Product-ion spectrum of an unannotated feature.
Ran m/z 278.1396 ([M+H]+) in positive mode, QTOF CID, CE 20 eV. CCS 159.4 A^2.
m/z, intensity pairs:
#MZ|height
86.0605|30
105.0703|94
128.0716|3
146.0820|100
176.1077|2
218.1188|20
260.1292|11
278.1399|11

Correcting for [M+H]+, the parent compound comes out at 278.1396 - 1.0073 = 277.1323 Da.
At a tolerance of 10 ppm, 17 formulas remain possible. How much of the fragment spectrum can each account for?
C12H20FNO5 -0.8 ppm, 63%
C8H19N7O2S +0.8 ppm, 61%
C15H19NO4 +3.3 ppm, 100%
C9H20N5O3P +7.0 ppm, 100%
C8H16FN7O3 +8.9 ppm, 100%
Result: C15H19NO4 (+3.3 ppm, RDBE 7). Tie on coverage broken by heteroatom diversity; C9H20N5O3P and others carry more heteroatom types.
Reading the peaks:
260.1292 C15H18NO3+, loss of water (H2O)
218.1188 C13H16NO2+, loss of acetic acid (C2H4O2)
146.0820 C6H12NO3+, loss of C9H8O
128.0716 C6H10NO2+, loss of C9H10O2
105.0703 C8H9+, loss of C7H11NO4
86.0605 C4H8NO+, loss of C11H12O3
Bond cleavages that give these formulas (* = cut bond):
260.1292 *C(=O)CC1COCCN1C(=O)C(C)c1ccccc1
218.1188 *C1COCCN1C(=O)C(C)c1ccccc1
146.0820 *N1CCOCC1CC(=O)O
105.0703 *C(C)c1ccccc1
It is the C15H19NO4 compound drawn as CC(C(=O)N1CCOCC1CC(=O)O)c1ccccc1.
Heads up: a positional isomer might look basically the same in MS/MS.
